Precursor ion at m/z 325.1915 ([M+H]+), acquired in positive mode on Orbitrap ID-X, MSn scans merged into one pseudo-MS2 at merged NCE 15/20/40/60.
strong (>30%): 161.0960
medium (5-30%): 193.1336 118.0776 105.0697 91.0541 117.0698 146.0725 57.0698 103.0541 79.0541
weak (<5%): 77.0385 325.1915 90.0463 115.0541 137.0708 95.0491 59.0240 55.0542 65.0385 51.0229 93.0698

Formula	C20H24N2O2
Diagnostic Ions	91.0541 = benzyl/tropylium; 77.0385 = phenyl; 57.0698 = butyl cation
Rdbe	10
Smiles	CC(C)(C)c1ccc(C(=O)NNC(=O)CCc2ccccc2)cc1
